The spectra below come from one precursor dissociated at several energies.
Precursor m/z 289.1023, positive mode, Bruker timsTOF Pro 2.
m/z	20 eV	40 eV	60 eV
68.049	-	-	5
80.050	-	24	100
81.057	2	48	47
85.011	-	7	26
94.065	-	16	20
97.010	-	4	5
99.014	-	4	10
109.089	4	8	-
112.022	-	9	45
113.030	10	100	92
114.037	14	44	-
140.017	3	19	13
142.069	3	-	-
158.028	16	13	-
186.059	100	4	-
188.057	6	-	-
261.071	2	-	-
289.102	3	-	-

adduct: [M+H]+
fragments: 140.017 C6H6NOS+, 114.037 C5H8NS+, 113.030 C5H7NS+, 112.022 C5H6NS+
formula: C12H17FN2O3S
smiles: CCOC(=O)c1sc(NC(=O)NCCCF)cc1C
